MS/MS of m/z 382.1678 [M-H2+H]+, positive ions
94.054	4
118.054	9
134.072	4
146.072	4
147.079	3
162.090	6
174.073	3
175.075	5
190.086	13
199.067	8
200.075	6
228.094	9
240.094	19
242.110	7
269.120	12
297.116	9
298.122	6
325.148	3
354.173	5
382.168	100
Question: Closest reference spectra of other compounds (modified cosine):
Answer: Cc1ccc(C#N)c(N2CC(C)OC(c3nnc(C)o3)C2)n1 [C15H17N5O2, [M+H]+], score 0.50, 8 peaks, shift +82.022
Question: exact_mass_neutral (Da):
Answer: 383.1758
Question: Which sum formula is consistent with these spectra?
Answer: C20H22FN5O2
Question: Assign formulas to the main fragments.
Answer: 354.173 C19H21FN5O+; 297.116 C16H14FN4O+; 269.120 C15H14FN4+; 242.110 C14H13FN3+; 240.094 C14H11FN3+; 228.094 C13H11FN3+; 200.075 C12H9FN2+; 199.067 C12H8FN2+
Question: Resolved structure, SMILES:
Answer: O=C1CN(c2ccc(NC(C(=O)NC3CC3)c3ccc(F)cc3)cn2)CCN1
Question: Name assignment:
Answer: N-cyclopropyl-2-(4-fluorophenyl)-2-{[6-(3-oxopiperazin-1-yl)pyridin-3-yl]amino}acetamide
Question: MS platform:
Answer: Bruker timsTOF Pro 2
Question: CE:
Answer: 20/40/60 eV combined
Question: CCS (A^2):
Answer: 202.1
